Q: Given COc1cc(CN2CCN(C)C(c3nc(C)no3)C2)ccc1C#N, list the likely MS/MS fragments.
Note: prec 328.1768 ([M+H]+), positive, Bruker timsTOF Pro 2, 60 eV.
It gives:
mass/charge = 77.0385 83.0607 89.0388 91.0545 97.0763 98.0838 103.0418 105.0335 116.0498 118.0654 119.0490 131.0369 146.0604
int = 70 34 160 137 29 105 50 54 217 84 23 29 999
annotation = [C6H5+] [C4H7N2+] [C7H5+] [C7H7+] [C5H9N2+] [C5H10N2+] [C7H5N+] [C7H5O+] [C8H6N+] [C8H8N+] [C8H7O+] - [C9H8NO+]
CCS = 180.9
